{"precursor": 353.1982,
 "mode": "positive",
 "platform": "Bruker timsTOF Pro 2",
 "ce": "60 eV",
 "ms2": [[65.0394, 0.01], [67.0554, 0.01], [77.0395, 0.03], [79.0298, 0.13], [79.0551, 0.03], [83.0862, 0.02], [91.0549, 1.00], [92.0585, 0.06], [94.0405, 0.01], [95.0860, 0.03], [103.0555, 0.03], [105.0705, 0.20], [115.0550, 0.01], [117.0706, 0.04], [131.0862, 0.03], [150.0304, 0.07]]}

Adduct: [M+H]+
Formula: C20H24N4O2
Smiles: NC(=O)c1nccnc1C(=O)NCC1(c2ccccc2)CCCCCC1
